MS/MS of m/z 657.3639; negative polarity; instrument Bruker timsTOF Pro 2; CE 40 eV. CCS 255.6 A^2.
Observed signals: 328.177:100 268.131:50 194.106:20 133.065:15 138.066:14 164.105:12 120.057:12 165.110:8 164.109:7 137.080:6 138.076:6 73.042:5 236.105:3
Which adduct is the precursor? [2M-H]-. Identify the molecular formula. C17H23N5O2. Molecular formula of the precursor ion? C34H45N10O4-. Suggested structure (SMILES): c1nc2n(n1)CCCC2NC(=O)N(C)C(C)Cc1ccc(O)cc1.
